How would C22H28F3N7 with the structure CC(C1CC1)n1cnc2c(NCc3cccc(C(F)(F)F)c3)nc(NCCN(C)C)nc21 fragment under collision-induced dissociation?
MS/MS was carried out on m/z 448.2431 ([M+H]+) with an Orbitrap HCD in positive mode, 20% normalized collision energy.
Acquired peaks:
72.0808, 0.52 C4H10N+ | 335.1231, 0.22 C15H14F3N6+ | 380.1809, 0.04 C17H21F3N7+ | 403.1856, 0.65 C20H22F3N6+ | 448.2431, 1.00 C22H29F3N7+
